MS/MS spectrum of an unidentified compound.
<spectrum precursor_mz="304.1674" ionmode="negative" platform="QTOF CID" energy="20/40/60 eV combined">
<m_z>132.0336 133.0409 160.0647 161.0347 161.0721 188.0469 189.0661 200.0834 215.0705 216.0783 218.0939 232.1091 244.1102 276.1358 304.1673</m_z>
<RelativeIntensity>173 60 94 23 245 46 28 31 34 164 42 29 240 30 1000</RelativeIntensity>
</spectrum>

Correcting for [M-H]-, the parent compound comes out at 304.1674 + 1.0073 = 305.1747 Da.
Only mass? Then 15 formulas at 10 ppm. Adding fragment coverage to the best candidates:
C16H23N3O3 +2.4 ppm, 100%
C11H24ClN7O +5.2 ppm, 73%
C10H24N7O2P +5.8 ppm, 72%
C9H20FN9O2 +7.5 ppm, 72%
Selected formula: C16H23N3O3 (error +2.4 ppm, RDBE 7).
Given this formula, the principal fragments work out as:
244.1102 C13H14N3O2-, loss of C3H8O
218.0939 C11H12N3O2-, loss of C5H10O
216.0783 C11H10N3O2-, loss of C5H12O
200.0834 C11H10N3O-, loss of C5H12O2
161.0721 C9H9N2O-, loss of C7H13NO2
160.0647 C9H8N2O-, loss of C7H14NO2
133.0409 C7H5N2O-, loss of C9H17NO2
132.0336 C7H4N2O-, loss of C9H18NO2
For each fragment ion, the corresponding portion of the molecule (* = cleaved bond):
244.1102 *CN(CC)C(=O)c1ccc2c(c1)[nH]c(=O)n2CC
161.0721 *c1ccc2c(c1)[nH]c(=O)n2CC
160.0647 *c1ccc2c(c1)[nH]c(=O)n2CC
133.0409 *c1ccc2c(c1)[nH]c(=O)n2*
So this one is N,1-diethyl-N-(2-hydroxybutyl)-2-oxo-2,3-dihydro-1H-1,3-benzodiazole-5-carboxamide, C16H23N3O3, with SMILES CCC(O)CN(CC)C(=O)c1ccc2c(c1)[nH]c(=O)n2CC.
